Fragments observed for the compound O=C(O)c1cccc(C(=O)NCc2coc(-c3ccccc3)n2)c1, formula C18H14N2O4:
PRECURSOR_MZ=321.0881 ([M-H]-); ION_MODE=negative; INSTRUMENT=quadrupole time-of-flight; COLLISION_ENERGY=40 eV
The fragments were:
mz	Abund %
102.035	27
119.048	55
119.051	94
120.045	44
121.028	10
144.045	100
146.063	39
171.053	21
172.064	7
199.051	35
233.108	21
250.087	29
